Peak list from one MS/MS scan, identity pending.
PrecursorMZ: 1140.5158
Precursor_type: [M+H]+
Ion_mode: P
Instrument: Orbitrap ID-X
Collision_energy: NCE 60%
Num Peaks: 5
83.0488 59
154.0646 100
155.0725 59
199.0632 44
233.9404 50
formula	C20H14I6N2O6
smiles	c1(I)cc(I)c(C(=O)O)c(I)c1NC(=O)CCCCC(=O)Nc1c(I)cc(I)c(C(=O)O)c1I
name	Iodipamide
